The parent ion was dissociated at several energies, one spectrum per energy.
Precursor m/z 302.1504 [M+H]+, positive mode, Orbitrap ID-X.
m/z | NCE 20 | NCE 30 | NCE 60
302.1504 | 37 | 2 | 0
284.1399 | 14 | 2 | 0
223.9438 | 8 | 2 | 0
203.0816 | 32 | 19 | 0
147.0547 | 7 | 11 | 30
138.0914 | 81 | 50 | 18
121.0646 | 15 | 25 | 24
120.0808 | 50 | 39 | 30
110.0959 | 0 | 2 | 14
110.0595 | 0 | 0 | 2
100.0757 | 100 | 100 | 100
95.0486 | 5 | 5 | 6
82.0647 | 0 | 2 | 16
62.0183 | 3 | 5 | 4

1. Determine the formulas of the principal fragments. 284.1399 C16H18N3O2+, 203.0816 C11H11N2O2+, 147.0547 C8H7N2O+, 138.0914 C8H12NO+, 121.0646 C8H9O+, 120.0808 C8H10N+, 110.0959 C7H12N+, 100.0757 C5H10NO+
2. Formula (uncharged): C16H19N3O3
3. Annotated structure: C1CCC(O)C(CC(=O)Cn2cnc3ccccc3c2=O)N1
4. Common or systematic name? Febrifugine
